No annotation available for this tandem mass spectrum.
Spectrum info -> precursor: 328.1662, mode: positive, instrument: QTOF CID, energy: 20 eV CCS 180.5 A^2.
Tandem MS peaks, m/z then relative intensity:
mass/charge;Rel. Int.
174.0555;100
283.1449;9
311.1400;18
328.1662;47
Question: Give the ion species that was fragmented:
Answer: [M+H]+
Question: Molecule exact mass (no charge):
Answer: 327.1583
Question: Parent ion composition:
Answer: C18H22N3O3+
Question: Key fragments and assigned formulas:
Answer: 311.1400 C18H19N2O3+; 283.1449 C17H19N2O2+; 174.0555 C10H8NO2+
Question: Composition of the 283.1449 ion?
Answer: C17H19N2O2+
Question: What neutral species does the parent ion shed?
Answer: H3N (ammonia) to 311.1400, CH3NO (formamide (or NH3 + CO)) to 283.1449
Question: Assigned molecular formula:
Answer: C18H21N3O3
Question: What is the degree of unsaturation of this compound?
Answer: 10
Question: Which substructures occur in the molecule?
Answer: amide; lactam; benzene ring; pyrrolidine
Question: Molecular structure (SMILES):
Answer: NC(=O)C12CCCC1CN(C(=O)c1ccc3c(c1)CCC(=O)N3)C2
